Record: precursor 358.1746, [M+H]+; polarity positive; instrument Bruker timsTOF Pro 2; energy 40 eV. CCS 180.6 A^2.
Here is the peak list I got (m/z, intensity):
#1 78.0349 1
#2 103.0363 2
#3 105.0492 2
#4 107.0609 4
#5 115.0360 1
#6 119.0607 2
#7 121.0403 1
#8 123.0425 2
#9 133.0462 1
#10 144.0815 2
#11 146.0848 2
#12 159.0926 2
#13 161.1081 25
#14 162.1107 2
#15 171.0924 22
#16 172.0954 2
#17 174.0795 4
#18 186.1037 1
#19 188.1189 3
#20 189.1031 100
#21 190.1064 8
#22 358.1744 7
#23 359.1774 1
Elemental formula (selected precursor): C17H23F3N3O2+. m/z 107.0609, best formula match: C6H7N2+. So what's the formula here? C17H22F3N3O2. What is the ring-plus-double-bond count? 7. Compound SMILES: C1COCCC1(NC(=O)C1CN(c2ccccn2)CC1C)C(F)(F)F.
